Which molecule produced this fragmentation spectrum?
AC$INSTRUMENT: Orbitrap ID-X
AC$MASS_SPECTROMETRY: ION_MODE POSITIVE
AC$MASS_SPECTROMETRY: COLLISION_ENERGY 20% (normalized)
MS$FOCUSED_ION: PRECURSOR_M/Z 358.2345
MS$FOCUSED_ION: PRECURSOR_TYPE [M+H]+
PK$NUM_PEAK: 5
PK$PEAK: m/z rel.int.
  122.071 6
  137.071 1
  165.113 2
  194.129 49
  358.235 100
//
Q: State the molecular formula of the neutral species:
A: C18H27N7O
Q: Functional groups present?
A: amide; tertiary amine; piperazine; pyrazole; pyrimidine
Q: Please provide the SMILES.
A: CCn1nc(C)cc1C(=O)NCCCN1CCN(c2ncccn2)CC1
